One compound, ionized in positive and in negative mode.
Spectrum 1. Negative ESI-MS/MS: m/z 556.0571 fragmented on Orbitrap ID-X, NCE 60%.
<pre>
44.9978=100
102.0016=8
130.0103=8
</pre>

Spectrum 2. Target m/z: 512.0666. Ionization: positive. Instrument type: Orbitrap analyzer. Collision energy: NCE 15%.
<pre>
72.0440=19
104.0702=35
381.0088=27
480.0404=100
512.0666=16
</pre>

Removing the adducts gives 511.0589 from 556.0571 as [M+HCOO]-; 511.0593 from 512.0666 as [M+H]+.
Q: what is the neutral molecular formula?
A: C19H18ClF4N3O5S
Q: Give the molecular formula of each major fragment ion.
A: from the [M+H]+ precursor, 480.0404 C18H15ClF4N3O4S+; 104.0702 C4H10NO2+; 72.0440 C3H6NO+
Q: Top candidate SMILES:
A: COC(=O)CCNC(=O)C(C)Sc1cc(-n2c(=O)cc(C(F)(F)F)n(C)c2=O)c(F)cc1Cl
Q: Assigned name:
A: Tiafenacil
